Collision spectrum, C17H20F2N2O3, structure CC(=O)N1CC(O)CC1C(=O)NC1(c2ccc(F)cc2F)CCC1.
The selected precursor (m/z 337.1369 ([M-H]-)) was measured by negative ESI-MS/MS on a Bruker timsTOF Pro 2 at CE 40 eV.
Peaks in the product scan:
163.057 : 100
100.041 : 21 C4H6NO2-
247.089 : 17 C13H12FN2O2-
162.036 : 16 C9H5FNO-
190.031 : 11
148.033 : 8
202.067 : 7 C12H9FNO-
153.067 : 7 C7H9N2O2-
152.052 : 7
137.041 : 7
151.051 : 6 C7H7N2O2-
165.072 : 6
229.079 : 6 C13H10FN2O-
289.099 : 6 C15H14FN2O3-
135.026 : 6
113.021 : 5 C6H3F2-
188.052 : 5
133.041 : 4 C7H5N2O-
203.063 : 4
190.068 : 4 C11H9FNO-
Ion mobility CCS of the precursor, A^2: 173.6
